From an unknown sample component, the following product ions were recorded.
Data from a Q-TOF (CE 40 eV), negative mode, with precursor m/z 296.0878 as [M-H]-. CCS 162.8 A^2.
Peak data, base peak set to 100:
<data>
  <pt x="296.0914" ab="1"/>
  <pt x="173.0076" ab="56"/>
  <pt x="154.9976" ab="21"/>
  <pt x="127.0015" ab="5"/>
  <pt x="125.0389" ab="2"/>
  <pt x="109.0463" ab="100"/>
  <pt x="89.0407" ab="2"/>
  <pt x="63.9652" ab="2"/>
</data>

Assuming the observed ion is [M-H]-, M is 296.0878 + 1.0073 = 297.0951 Da.
Formula: C13H16FN3O2S, +1.2 ppm, RDBE 7 (one of 34 candidates at 10 ppm).
Reading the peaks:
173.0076 C7H6FO2S-, loss of C6H9N3
154.9976 C7H4FOS-, loss of C6H11N3O
127.0015 C6H4FS-, loss of C7H11N3O2
109.0463 C7H6F-, loss of C6H9N3O2S
Substructure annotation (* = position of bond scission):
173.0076 *S(=O)(=O)c1ccc(F)cc1C
109.0463 *c1ccc(F)cc1C
Candidate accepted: Cc1cc(F)ccc1S(=O)(=O)Nc1c(C)nn(C)c1C, C13H16FN3O2S.
